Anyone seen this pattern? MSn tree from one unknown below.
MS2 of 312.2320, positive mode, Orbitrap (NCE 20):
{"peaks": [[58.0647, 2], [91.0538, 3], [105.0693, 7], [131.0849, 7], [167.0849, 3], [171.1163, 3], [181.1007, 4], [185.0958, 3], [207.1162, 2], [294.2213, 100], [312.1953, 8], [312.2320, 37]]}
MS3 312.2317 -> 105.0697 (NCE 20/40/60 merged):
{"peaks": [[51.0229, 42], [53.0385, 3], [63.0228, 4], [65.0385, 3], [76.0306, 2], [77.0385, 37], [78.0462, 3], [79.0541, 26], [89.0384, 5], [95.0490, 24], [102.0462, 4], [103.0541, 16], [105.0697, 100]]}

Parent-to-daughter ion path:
C21H30NO+ -(C13H21NO)-> C8H9+
1. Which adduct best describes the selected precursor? [M+H]+
2. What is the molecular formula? C21H29NO
3. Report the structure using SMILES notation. CN(C)CCCC(C)(O)C(Cc1ccccc1)c1ccccc1
4. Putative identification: 6-(dimethylamino)-3-methyl-1,2-diphenyl-3-hexanol
